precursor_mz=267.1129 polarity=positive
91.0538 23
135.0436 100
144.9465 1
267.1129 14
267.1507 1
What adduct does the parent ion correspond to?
[M+H]+
What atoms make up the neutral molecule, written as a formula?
C16H14N2O2
Which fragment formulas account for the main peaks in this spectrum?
91.0538 C7H7+
What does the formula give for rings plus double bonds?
11
Which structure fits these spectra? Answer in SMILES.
COc1ccc(-c2nc(Cc3ccccc3)no2)cc1
Annotated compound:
3-benzyl-5-(4-methoxyphenyl)-1,2,4-oxadiazole
Instrument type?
Orbitrap ID-X
Energy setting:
NCE 20
